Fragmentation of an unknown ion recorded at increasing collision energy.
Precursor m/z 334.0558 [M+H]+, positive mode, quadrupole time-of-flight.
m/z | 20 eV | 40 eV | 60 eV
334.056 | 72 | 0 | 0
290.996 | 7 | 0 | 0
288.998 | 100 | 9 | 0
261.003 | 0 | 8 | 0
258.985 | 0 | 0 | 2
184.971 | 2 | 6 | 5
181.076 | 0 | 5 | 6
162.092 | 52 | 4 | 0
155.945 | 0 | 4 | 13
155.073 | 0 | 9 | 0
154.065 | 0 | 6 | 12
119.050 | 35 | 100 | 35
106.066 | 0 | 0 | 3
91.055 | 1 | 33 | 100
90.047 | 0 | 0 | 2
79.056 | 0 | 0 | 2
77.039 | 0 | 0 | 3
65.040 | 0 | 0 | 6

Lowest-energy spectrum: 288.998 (C13H10BrN2O+) on top. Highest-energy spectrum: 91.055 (C7H7+) on top.
1. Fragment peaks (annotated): 288.998 C13H10BrN2O+, 162.092 C10H12NO+, 155.945 C5H3BrN+, 119.050 C8H7O+, 91.055 C7H7+
2. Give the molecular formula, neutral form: C15H16BrN3O
3. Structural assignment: CCNC(=O)c1cccc(CNc2ncccc2Br)c1
